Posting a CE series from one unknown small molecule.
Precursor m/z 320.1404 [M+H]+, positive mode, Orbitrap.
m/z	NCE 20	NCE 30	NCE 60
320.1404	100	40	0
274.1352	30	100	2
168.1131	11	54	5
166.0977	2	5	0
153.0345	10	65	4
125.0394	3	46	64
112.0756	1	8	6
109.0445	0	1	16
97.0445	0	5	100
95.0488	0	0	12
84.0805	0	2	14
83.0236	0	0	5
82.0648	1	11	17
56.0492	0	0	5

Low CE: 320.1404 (C16H19FN3O3+) most intense. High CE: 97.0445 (C6H6F+) most intense.
1. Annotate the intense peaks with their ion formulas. 274.1352 C15H17FN3O+; 168.1131 C8H14N3O+; 153.0345 C8H6FO2+; 125.0394 C7H6FO+; 109.0445 C7H6F+; 97.0445 C6H6F+; 84.0805 C5H10N+; 82.0648 C5H8N+
2. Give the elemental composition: C16H18FN3O3
3. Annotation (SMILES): c1(C2CCN(C(C(=O)O)c3ccccc3F)CC2)nc(C)no1
